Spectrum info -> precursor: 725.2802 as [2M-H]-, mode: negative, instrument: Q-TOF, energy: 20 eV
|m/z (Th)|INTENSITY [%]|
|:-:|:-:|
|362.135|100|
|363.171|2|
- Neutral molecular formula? C17H21N3O6
- Assign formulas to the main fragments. 362.135 C17H20N3O6-
